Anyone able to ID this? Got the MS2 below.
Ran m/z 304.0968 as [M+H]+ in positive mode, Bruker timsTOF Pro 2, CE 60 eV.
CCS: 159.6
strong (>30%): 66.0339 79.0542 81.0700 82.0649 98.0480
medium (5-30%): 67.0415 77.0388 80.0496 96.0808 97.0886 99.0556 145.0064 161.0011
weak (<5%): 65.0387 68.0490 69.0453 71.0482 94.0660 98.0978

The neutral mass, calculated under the [M+H]+ assumption, is 304.0968 - 1.0073 = 303.0895 Da.
Mass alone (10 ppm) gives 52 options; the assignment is C11H17N3O5S, error +2.1 ppm, RDBE 5.
Fragment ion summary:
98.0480 C4H6N2O+, loss of C7H12NO4S
82.0649 C5H8N+, loss of C6H10N2O5S
81.0700 C6H9+, loss of C5H9N3O5S
79.0542 C6H7+, loss of C5H11N3O5S
66.0339 C4H4N+, loss of C7H14N2O5S
Fragmentation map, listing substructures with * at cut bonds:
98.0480 *c1c(N)noc1C
Conclusion: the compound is Cc1onc(N)c1S(=O)(=O)N1C(C(=O)O)CCC1(C)C, formula C11H17N3O5S.
